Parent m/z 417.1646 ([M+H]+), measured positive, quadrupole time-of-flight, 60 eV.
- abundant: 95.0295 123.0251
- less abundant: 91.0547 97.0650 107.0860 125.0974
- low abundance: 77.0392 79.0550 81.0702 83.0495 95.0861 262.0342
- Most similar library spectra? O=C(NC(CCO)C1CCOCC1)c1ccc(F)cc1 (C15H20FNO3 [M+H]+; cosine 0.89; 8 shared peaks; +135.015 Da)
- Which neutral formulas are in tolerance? C22H25FN2O3S (+0.8 ppm), C14H29N2O10P (+3.2 ppm), C17H25F5N2O2S (+3.9 ppm), C13H24F3N6O4P (+5.9 ppm), C9H25Cl2F3N10O (+7.5 ppm); 168 CHNOPSFCl formulas within 10 ppm
- Elemental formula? C22H25FN2O3S
- Annotated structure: Cc1cc(NC(=O)c2cccc(F)c2)sc1C(=O)N(C)C1C2CCOC2C1(C)C
